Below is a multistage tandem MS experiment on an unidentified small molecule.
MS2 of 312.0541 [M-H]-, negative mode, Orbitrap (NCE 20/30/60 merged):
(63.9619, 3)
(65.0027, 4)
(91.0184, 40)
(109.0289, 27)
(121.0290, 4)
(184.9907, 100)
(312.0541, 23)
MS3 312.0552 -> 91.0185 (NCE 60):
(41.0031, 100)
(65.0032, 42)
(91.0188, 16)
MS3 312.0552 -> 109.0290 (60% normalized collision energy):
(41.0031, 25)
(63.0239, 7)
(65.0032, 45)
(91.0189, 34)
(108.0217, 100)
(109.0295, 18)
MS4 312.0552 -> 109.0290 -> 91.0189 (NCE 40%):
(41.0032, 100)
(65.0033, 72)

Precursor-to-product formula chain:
C13H14NO6S- -(C7H11NO5S)-> C6H3O-
C13H14NO6S- -(C7H9NO4S)-> C6H5O2- -(H2O)-> C6H3O-
Elemental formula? C13H15NO6S. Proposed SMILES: CC1CCC(C(=O)O)N1S(=O)(=O)c1ccc2c(c1)OCO2.
